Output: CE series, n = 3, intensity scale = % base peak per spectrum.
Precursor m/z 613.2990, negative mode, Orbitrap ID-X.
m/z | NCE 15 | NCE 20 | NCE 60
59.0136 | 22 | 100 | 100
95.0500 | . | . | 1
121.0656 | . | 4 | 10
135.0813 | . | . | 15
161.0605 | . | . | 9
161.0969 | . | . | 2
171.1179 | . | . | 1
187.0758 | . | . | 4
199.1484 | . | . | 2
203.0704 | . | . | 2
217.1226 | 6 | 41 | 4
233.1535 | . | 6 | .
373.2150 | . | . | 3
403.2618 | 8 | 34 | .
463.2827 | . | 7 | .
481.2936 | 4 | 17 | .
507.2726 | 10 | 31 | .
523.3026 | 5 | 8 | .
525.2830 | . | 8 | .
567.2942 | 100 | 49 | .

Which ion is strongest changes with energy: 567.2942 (C33H43O8-) at the low end, 59.0136 (C2H3O2-) at the high end.
- Precursor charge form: [M+HCOO]-
- Neutral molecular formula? C33H44O8
- What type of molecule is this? Steroid esters
- Compound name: helvolic acid
- Tentative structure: CC(=O)OC1CC2(C)C(CCC3C4(C)C=CC(=O)C(C)C4C(OC(C)=O)C(=O)C32C)C1=C(CCC=C(C)C)C(=O)O
- Family-level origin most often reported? Trichocomaceae
